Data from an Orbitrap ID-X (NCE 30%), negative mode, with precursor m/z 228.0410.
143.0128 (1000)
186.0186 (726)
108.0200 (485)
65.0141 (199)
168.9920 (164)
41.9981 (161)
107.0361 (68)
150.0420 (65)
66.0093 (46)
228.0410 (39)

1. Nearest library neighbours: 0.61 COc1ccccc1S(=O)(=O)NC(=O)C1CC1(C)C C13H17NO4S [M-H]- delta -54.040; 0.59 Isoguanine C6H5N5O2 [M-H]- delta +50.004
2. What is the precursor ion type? [M-H]-
3. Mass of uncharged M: 229.0479
4. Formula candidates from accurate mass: C8H11ClF3NO (+0.7 ppm), C6H8ClN7O (+1.7 ppm), C6H7F4N3O2 (+3.7 ppm); 7 CHNOPSFCl formulas within 5 ppm
5. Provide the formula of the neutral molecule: C6H8ClN7O
6. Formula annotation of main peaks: 168.9920 C5H2ClN4O-, 143.0128 C4H4ClN4-, 107.0361 C4H3N4-, 66.0093 C2N3-, 41.9981 CNO-
7. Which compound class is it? Pyrazines
8. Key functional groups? guanidine; aryl chloride
9. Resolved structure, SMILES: NC(N)=NC(=O)c1nc(Cl)c(N)nc1N
10. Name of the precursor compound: Amiloride
